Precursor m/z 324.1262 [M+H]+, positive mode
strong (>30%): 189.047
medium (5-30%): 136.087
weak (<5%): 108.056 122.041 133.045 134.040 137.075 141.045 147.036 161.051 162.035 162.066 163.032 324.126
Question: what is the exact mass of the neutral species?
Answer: 323.1182
Question: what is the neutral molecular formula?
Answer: C17H14FN5O
Question: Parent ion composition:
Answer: C17H15FN5O+
Question: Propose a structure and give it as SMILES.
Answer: O=C(Nc1cnc(C2CC2)nc1)c1cnn(-c2ccccc2F)c1
Question: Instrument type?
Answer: Bruker timsTOF Pro 2
Question: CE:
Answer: 40 eV
Question: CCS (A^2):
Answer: 184.5
